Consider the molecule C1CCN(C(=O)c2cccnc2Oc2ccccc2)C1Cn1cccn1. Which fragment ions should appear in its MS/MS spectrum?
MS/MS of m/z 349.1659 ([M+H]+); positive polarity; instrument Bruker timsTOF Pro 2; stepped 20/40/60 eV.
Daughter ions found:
'115.0551' '13'
'142.0662' '6' C10H8N+
'170.0612' '17' C11H8NO+
'198.0563' '100' C12H8NO2+
'281.1299' '85' C17H17N2O2+
'349.1670' '23' C20H21N4O2+
